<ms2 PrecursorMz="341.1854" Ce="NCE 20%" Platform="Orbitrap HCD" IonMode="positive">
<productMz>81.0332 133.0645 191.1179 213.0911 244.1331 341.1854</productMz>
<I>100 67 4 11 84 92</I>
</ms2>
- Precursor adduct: [M+H]+
- Candidate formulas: C20H24N2O3 (-1.7 ppm), C12H26ClFN6O2 (-2.5 ppm), C20H27ClF2 (+3.5 ppm), C13H30ClN4O2P (-4.0 ppm); 20 CHNOPSFCl formulas within 5 ppm
- Formula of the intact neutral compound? C20H24N2O3
- Ion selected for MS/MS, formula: C20H25N2O3+
- Formula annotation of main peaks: 244.1331 C15H18NO2+, 213.0911 C14H13O2+, 191.1179 C11H15N2O+, 133.0645 C9H9O+, 81.0332 C5H5O+
- Identify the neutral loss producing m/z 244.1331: C5H7NO
- Does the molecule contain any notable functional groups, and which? amide; benzene ring; piperidine; furan
- Identify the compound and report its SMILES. Cc1cc(C)cc(C(=O)N2CCCC(C(=O)NCc3ccco3)C2)c1
- Proposed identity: 1-(3,5-DIMETHYLBENZOYL)-N-[(FURAN-2-YL)METHYL]PIPERIDINE-3-CARBOXAMIDE
